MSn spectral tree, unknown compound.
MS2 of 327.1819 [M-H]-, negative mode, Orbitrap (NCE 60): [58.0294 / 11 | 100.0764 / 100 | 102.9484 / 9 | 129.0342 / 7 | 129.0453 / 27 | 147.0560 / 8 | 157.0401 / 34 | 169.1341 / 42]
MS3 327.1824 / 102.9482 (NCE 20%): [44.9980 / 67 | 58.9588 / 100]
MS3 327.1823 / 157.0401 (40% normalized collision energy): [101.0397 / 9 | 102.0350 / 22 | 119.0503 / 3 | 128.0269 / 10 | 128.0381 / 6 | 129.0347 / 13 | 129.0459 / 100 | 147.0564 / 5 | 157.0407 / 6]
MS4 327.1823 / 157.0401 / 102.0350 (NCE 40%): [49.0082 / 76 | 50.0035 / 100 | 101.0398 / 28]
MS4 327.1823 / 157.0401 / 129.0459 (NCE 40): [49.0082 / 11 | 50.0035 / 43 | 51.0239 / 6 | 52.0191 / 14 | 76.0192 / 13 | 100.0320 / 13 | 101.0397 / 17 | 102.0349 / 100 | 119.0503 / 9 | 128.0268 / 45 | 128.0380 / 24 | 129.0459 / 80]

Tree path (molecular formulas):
C18H23N4O2-, minus C9H18N2O gives C9H5N2O-, minus C2HNO gives C7H4N-
C18H23N4O2-, minus C9H18N2O gives C9H5N2O-, minus CO gives C8H5N2-
Predicted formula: C18H24N4O2. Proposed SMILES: CCCNC(=O)C1CCCN(C(=O)Cc2ccc3cn[nH]c3c2)C1.
